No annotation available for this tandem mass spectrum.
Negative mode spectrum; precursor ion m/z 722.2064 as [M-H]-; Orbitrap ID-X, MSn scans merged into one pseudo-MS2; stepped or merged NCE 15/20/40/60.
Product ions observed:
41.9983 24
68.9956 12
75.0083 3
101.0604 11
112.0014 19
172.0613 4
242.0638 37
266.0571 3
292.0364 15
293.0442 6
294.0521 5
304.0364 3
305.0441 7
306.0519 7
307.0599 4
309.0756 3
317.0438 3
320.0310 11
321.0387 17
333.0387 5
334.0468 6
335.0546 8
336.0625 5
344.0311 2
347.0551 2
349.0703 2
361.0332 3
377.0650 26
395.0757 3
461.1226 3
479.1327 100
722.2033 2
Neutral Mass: 723.2139
Fragments: 172.0613 C7H10NO4-; 112.0014 C2HF3NO-; 101.0604 C5H9O2-; 68.9956 CF3-; 41.9983 CNO-
Formula: C34H36F3NO13
Class: Phenylpropanoids and polyketides / Anthracyclines
Smiles: FC(F)(F)C(=O)NC1CC(OC2CC(O)(C(=O)COC(=O)CCCC)Cc3c(O)c4c(c(O)c32)C(=O)c2c(OC)cccc2C4=O)OC(C)C1O
Name: Valrubicin
